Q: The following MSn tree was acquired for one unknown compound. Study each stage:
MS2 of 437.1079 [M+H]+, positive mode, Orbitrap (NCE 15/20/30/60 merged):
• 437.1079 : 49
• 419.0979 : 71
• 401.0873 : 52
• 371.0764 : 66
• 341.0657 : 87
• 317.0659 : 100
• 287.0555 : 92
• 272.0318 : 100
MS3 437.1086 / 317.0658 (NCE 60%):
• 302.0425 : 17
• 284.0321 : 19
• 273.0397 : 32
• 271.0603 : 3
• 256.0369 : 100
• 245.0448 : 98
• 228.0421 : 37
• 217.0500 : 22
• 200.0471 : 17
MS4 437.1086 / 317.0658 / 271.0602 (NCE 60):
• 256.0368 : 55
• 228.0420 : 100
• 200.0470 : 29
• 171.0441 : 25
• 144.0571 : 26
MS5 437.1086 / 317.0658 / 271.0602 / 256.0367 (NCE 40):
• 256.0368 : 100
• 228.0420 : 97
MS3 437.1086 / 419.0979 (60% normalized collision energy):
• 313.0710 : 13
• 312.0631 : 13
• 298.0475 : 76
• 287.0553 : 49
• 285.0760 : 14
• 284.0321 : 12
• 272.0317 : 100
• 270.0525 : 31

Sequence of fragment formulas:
C20H21O11+, minus C4H8O4 gives C16H13O7+, minus CH2O2 gives C15H11O5+, minus CH3 gives C14H8O5+
C20H21O11+, minus H2O gives C20H19O10+
{"formula": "C20H20O11", "smiles": "Oc1cc2oc3c(OC)c(O)ccc3c(=O)c2c(O)c1C1OC(CO)C(O)C(O)C1O", "name": "Irisxanthone"}
